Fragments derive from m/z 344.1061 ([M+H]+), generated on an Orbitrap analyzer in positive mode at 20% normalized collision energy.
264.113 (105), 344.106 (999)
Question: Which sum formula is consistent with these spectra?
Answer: C17H17N3O3S
Question: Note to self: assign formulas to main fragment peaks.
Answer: 264.113 C16H14N3O+
Question: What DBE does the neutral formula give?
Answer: 11
Question: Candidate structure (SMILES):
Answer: CS(=O)(=O)CCC(=O)Nc1ccc(-n2cnc3ccccc32)cc1
